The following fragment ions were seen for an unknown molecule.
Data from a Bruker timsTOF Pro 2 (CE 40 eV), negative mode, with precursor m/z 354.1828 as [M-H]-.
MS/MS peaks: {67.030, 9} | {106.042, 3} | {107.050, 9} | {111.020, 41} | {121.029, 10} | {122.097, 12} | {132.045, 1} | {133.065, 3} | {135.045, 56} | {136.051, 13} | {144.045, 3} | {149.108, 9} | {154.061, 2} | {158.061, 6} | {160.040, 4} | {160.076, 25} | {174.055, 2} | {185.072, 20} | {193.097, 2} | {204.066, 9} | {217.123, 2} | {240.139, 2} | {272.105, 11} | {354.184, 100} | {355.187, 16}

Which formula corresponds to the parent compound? C20H25N3O3. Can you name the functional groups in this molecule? amide; phenol; benzene ring; morpholine; pyrazole. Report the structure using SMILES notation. O=C(c1ccn(C2CCCCC2)n1)N1CCOC(c2cccc(O)c2)C1.
